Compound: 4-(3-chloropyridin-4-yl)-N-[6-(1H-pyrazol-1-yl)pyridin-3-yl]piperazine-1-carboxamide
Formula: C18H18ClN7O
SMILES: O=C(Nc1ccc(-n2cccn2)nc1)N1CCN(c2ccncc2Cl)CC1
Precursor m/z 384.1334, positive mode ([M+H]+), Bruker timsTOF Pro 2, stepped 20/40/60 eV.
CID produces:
187.062|999 <C9H7N4O+> / 384.134|272 <C18H19ClN7O+> / 198.080|220 <C9H13ClN3+> / 117.058|114 <C8H7N+> / 119.025|68 <C6H3N2O+> / 158.048|42 / 155.038|41 <C7H8ClN2+> / 160.051|38 <C8H6N3O+> / 133.040|33 <C7H5N2O+> / 159.055|28 <C9H7N2O+>
Ion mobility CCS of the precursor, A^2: 175.7
